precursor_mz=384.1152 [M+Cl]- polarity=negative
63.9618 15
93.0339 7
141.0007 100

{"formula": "C17H23N3O3S", "fragments": "63.9618 O2S-", "rdbe": "8", "smiles": "Cc1cc(NC(=O)CCCS(=O)(=O)c2ccccc2)n(C(C)C)n1", "instrument": "Orbitrap ID-X", "collision_energy": "NCE 60%"}
